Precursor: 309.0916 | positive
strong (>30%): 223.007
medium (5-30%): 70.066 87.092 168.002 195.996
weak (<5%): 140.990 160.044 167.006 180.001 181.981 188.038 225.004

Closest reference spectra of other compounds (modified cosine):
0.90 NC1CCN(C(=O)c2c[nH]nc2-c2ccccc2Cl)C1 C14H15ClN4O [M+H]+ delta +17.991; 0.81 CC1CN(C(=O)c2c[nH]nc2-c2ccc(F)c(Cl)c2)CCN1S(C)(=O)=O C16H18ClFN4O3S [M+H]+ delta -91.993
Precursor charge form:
[M+H]+
Formulas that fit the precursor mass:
C14H14ClFN4O (+1.0 ppm), C7H11ClF2N10 (+6.0 ppm), C17H12F4O (+6.2 ppm), C8H19Cl2FN4O3 (+8.1 ppm), C11H17F5O2S (-8.5 ppm); 67 CHNOPSFCl formulas within 10 ppm
Empirical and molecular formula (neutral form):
C14H14ClFN4O
Assign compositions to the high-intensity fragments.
223.007 C10H5ClFN2O+, 87.092 C4H11N2+, 70.066 C4H8N+
Any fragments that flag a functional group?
70.066 = pyrrolinium (proline/pyrrolidine immonium)
Write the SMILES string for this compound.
NC1CCN(C(=O)c2c[nH]nc2-c2ccc(F)c(Cl)c2)C1
MS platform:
Bruker timsTOF Pro 2
Collision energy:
40 eV
Collision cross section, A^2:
169.5
